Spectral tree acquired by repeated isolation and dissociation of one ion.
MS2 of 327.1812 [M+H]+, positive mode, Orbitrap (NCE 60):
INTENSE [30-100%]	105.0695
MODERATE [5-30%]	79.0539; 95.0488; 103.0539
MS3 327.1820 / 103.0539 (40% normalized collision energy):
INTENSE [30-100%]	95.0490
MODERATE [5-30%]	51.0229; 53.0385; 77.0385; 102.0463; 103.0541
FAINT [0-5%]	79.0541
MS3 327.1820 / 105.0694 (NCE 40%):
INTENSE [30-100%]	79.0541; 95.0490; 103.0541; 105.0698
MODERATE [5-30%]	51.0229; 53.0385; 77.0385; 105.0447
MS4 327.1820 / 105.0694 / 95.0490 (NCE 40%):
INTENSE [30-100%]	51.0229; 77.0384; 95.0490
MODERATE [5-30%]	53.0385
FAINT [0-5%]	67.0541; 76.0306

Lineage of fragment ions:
C18H23N4O2+, minus C10H16N4O2 gives C8H7+
C18H23N4O2+, minus C10H14N4O2 gives C8H9+
Q: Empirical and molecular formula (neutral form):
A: C18H22N4O2
Q: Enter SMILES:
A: C(c1ccccc1C)N(C)C(=O)c1ccnc(N2CCOCC2)n1
